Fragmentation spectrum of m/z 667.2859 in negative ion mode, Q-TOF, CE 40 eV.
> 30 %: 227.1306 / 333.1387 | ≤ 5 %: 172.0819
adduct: [2M-H]-
formula: C16H22N4O2S
smiles: CS(=O)(=O)CCN1CCCC(c2n[nH]c(-c3ccccc3)n2)C1
name: 1-(2-methanesulfonylethyl)-3-(5-phenyl-1H-1,2,4-triazol-3-yl)piperidine
